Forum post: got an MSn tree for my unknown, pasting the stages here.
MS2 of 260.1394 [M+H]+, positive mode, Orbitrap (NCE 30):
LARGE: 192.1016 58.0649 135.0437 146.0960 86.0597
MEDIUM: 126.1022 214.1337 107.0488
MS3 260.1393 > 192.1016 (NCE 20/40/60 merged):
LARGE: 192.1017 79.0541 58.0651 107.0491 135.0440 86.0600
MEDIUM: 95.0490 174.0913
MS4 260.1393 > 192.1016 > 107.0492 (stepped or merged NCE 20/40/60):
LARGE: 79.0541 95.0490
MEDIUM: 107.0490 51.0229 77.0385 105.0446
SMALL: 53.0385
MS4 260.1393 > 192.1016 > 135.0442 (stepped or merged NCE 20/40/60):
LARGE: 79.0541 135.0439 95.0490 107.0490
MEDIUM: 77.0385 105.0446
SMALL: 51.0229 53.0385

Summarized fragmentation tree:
C14H18N3O2+ -(C3H4N2)-> C11H14NO2+ -(C4H7NO)-> C7H7O+
C14H18N3O2+ -(C3H4N2)-> C11H14NO2+ -(C3H7N)-> C8H7O2+
Q: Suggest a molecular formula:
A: C14H17N3O2
Q: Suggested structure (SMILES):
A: CN(CCn1cccn1)C(C(=O)O)c1ccccc1
